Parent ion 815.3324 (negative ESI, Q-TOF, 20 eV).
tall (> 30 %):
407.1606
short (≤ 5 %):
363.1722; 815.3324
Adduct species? [2M-H]-
Mass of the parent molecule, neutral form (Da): 408.1685
Q: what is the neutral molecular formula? C23H24N2O5
Peak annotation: 407.1606 C23H23N2O5-
In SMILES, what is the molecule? COc1cc2c(cc1OC)C(CC(=O)O)N(C(=O)c1cc3ccccc3n1C)CC2
